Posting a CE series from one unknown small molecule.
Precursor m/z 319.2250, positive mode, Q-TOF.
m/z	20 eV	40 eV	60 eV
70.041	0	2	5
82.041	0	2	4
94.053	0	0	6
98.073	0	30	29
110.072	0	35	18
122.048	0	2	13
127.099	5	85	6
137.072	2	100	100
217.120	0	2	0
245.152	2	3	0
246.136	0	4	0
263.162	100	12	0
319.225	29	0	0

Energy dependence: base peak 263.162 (C12H19N6O+) at low CE -> 137.072 (C7H9N2O+) at high CE.
Question: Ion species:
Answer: [M+H]+
Question: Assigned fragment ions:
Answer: 263.162 C12H19N6O+, 137.072 C7H9N2O+, 127.099 C5H11N4+, 110.072 C5H8N3+, 98.073 C4H8N3+
Question: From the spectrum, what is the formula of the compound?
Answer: C16H26N6O
Question: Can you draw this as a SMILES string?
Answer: CCn1cnnc1CNC(=O)c1cc(C(C)C)n(C(C)(C)C)n1
